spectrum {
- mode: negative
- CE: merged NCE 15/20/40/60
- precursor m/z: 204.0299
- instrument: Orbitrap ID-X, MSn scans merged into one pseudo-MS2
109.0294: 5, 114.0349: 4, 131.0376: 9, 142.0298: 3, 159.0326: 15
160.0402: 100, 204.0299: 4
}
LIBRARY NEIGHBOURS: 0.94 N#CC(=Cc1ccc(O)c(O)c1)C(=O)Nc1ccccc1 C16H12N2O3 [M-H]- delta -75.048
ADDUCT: [M-H]-
NEUTRAL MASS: 205.0375
CANDIDATE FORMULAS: C8H9F2NOS (-0.6 ppm), C10H7NO4 (-1.6 ppm), C5H8ClN5O2 (+2.6 ppm), C5H7F4NO3 (+4.7 ppm)
FORMULA: C10H7NO4
FRAGMENTS: 160.0402 C9H6NO2-; 159.0326 C9H5NO2-; 131.0376 C8H5NO-
RDBE: 8
CLASS: Hydroxycinnamic acids and derivatives
GROUPS: carboxylic acid; phenol; nitrile; benzene ring
NAME: AG 30
SMILES: C(=O)(O)C(C#N)=Cc1ccc(O)c(O)c1
